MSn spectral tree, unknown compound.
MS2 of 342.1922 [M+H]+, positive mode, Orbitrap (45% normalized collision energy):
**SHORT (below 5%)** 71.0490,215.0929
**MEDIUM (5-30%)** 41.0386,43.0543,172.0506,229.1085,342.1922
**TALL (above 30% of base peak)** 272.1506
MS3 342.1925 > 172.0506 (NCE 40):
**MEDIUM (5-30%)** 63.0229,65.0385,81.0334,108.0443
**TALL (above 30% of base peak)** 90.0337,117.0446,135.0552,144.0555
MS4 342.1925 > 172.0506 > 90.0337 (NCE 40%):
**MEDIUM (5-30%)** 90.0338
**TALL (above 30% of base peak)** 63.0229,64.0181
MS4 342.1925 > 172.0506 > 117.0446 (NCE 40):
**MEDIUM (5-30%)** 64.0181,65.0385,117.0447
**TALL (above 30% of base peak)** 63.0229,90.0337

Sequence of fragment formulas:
C18H24N5O2+ -(C9H18N2O)-> C9H6N3O+ -(C3H2N2O)-> C6H4N+
C18H24N5O2+ -(C9H18N2O)-> C9H6N3O+ -(C2HNO)-> C7H5N2+
{"formula": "C18H23N5O2", "smiles": "CC(C)C(=O)N1CCCN(C(=O)c2ccnc(-n3ccnc3)c2)CC1"}
